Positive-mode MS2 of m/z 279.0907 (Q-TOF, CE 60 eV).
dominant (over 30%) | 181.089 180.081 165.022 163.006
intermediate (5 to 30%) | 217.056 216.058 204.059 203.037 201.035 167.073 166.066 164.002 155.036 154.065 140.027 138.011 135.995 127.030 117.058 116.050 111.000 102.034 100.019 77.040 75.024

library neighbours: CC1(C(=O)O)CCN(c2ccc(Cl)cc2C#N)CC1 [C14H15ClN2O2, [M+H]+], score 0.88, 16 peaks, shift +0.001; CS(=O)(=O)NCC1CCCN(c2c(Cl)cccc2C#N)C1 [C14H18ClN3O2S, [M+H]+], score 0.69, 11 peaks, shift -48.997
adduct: [M+H]+
neutral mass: 278.0822
candidate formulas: C12H20ClO3P (-1.6 ppm), C11H18O6S (+3.6 ppm), C14H15ClN2O2 (+4.4 ppm), C10H13F3N4S (+7.6 ppm), C11H19ClN2O2S (-7.7 ppm); 39 CHNOPSFCl formulas within 10 ppm
formula: C14H15ClN2O2
fragments: 216.058 C13H11ClN+, 201.035 C12H8ClN+, 181.089 C13H11N+, 180.081 C13H10N+, 165.022 C8H6ClN2+, 163.006 C8H4ClN2+, 138.011 C7H5ClN+, 102.034 C7H4N+
groups: carboxylic acid; aniline nitrogen; nitrile; benzene ring; piperidine; aryl chloride
smiles: CC1(C(=O)O)CCN(c2c(Cl)cccc2C#N)CC1
